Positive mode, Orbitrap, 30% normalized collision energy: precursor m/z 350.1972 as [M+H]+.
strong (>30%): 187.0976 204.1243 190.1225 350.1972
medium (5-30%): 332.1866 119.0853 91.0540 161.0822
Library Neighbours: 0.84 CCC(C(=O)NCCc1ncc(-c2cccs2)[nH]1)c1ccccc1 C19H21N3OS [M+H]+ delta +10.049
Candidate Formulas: C20H23N5O (-1.0 ppm), C14H28ClF4N3 (-2.5 ppm), C9H25F2N7O5 (+4.0 ppm); 13 CHNOPSFCl formulas within 5 ppm
Formula: C20H23N5O
Groups: amide, benzene ring
Smiles: CCC(C(=O)NCCNc1ccc(-n2cccc2)nn1)c1ccccc1
